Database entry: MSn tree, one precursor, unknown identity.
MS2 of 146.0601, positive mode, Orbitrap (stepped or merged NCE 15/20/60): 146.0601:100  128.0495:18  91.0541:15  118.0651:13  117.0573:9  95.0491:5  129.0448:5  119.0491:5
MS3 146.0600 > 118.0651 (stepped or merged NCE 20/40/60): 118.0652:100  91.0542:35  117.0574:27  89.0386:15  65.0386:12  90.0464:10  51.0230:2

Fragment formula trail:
C9H8NO+ -(CO)-> C8H8N+
{"adduct": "[M+H]+", "formula": "C9H7NO", "name": "8-HYDROXYQUINOLINE", "smiles": "Oc1cccc2cccnc12"}
